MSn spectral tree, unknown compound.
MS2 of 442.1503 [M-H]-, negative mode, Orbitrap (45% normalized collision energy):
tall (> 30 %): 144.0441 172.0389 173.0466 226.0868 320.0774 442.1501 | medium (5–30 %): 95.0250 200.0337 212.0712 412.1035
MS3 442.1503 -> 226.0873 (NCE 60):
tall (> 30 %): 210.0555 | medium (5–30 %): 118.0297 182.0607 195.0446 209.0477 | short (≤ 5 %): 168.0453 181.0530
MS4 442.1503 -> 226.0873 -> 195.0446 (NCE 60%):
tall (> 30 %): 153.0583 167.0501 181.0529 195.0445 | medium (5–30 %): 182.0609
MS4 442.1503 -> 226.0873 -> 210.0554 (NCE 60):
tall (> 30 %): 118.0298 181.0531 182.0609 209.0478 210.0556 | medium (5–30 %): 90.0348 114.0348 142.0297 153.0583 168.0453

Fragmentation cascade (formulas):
C24H20N5O4- -(C10H8N4O2)-> C14H12NO2- -(CH5N)-> C13H7O2-
C24H20N5O4- -(C10H8N4O2)-> C14H12NO2- -(CH4)-> C13H8NO2-
1. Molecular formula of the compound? C24H21N5O4
2. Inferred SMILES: COc1ccc(C(NC(=O)c2cnc(-c3cccnn3)[nH]c2=O)c2ccc(OC)cc2)cc1
